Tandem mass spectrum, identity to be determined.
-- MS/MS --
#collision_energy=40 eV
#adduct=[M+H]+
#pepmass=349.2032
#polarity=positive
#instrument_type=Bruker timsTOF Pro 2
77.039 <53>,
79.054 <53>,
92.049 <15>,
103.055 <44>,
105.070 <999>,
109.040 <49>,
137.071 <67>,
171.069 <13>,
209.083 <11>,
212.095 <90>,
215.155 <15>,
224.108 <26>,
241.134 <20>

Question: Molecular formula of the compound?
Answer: C21H24N4O
Question: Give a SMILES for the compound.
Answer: CCn1nc(C)cc1C(=O)N(Cc1ccccn1)Cc1ccccc1C
